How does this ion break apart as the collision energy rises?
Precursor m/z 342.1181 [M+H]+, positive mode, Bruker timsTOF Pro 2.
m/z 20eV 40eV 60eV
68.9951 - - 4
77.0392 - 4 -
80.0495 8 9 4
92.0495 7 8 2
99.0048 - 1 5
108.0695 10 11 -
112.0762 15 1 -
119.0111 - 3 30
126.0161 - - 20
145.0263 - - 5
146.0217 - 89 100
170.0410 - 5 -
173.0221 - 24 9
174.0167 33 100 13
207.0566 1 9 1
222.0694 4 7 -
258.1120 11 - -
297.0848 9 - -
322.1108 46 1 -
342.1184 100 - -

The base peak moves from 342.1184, C14H15F3N5O2+, at the lowest energy to 146.0217, C6H3F3N+, at the highest.
1. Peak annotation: 322.1108 C14H14F2N5O2+, 174.0167 C7H3F3NO+, 146.0217 C6H3F3N+, 112.0762 C6H10NO+
2. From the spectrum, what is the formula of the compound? C14H14F3N5O2
3. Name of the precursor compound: 4-[(3S,4S)-3-methoxy-4-(1H-1,2,3-triazol-4-yl)pyrrolidine-1-carbonyl]-3-(trifluoromethyl)pyridine
4. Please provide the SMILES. COC1CN(C(=O)c2ccncc2C(F)(F)F)CC1c1c[nH]nn1
